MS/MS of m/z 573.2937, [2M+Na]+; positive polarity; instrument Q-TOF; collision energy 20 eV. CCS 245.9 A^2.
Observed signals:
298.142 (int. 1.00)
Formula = C16H21NO3
